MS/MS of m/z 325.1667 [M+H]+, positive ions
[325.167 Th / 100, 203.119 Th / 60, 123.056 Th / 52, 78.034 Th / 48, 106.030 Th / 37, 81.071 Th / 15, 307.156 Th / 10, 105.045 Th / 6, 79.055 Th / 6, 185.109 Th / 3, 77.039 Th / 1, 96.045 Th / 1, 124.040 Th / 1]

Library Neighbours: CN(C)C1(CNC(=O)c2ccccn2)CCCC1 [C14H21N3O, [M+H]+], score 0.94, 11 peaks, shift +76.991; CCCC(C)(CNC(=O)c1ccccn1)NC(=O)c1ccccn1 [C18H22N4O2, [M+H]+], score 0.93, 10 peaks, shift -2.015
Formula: C18H20N4O2
Fragments: 203.119 C12H15N2O+, 123.056 C6H7N2O+, 78.034 C5H4N+
Smiles: C1CC(NC(=O)c2ccccn2)CCC1NC(=O)c1ccccn1
Instrument: Bruker timsTOF Pro 2
Collision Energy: 20/40/60 eV combined
Ccs: 177.2
